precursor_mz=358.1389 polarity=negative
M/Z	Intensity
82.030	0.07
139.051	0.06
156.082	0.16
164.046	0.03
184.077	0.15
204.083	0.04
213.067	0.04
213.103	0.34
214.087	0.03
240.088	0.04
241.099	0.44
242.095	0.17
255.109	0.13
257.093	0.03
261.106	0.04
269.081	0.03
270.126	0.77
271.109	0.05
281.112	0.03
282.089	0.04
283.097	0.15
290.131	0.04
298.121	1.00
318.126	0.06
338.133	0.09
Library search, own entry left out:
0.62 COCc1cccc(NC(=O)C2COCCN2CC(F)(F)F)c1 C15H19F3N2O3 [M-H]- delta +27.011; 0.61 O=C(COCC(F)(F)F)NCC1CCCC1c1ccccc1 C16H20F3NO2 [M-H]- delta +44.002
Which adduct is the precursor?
[M-H]-
Molecule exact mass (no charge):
359.1457
MolecularFormula:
C16H20F3N3O3
Structure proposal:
Cn1cc(NC(=O)C2C3CCC(CC3)C2C(F)(F)F)c(=O)n(C)c1=O
Which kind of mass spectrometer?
Bruker timsTOF Pro 2
Energy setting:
40 eV
CCS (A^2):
182.8
